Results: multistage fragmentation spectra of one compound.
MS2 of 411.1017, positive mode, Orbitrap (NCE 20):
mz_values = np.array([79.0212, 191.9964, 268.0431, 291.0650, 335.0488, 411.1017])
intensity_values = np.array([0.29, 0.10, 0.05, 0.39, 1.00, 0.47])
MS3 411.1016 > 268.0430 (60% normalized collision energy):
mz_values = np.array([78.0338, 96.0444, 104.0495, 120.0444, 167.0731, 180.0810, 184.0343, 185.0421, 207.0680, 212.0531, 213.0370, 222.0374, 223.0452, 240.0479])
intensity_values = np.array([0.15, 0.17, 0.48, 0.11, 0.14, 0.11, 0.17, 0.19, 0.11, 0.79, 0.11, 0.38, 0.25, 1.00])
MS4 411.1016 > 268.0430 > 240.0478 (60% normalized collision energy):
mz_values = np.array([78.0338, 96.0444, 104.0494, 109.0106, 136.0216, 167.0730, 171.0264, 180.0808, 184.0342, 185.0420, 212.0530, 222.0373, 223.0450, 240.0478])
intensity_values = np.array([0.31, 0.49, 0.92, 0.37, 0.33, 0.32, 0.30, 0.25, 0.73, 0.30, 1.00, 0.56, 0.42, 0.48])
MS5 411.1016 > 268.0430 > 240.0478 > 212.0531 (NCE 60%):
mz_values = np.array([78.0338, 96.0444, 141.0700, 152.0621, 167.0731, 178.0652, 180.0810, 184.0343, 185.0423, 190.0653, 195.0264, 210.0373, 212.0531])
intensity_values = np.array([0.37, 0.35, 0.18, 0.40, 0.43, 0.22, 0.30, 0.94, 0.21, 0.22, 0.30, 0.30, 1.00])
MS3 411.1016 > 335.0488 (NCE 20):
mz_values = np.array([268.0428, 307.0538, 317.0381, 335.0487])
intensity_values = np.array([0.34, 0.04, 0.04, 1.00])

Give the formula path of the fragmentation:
C21H19N2O5S+ -(C6H9NO3)-> C15H10NO2S+ -(CO)-> C14H10NOS+ -(CO)-> C13H10NS+
C21H19N2O5S+ -(C3H8O2)-> C18H11N2O3S+
ADDUCT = [M+H]+
FORMULA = C21H18N2O5S
SMILES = c1ncccc1C1C(C(=O)OCCOC)=C(N)Oc2c1c(=O)sc1ccccc21
